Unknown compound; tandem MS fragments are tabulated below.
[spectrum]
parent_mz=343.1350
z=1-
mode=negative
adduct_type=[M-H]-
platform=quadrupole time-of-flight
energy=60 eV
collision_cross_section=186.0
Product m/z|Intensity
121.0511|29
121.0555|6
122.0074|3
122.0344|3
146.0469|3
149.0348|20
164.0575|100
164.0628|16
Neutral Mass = 344.1419
Precursor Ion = C16H19N6OS-
Fragments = 164.0575 C6H6N5O-; 149.0348 C5H3N5O-; 121.0511 C5H5N4-
Formula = C16H20N6OS
Rdbe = 10
Groups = tertiary amine, aniline nitrogen, pyrrolidine, thiophene, pyrazole, pyrimidine
Smiles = [nH]1c(NCC(c2cccs2)N2CCCC2)nc2c(cnn2C)c1=O
